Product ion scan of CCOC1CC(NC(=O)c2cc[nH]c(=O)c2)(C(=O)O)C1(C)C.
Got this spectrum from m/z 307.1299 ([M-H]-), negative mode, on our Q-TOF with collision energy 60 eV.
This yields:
mz	Relative intensity	ion
66.035	3	C4H4N-
93.022	10	C5H3NO-
94.031	100	C5H4NO-
119.024	7	C6H3N2O-
120.044	2	C7H6NO-
122.023	6	C6H4NO2-
147.020	3	C7H3N2O2-
148.027	3
163.052	2	C8H7N2O2-
Collision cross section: 176.2
